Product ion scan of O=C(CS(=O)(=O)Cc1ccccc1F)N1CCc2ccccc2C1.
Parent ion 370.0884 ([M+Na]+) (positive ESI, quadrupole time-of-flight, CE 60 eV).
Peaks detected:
83.028 / 8; 83.030 / 4; 95.082 / 5; 109.045 / 100; 118.064 / 7; 130.066 / 4; 137.057 / 4; 141.069 / 4
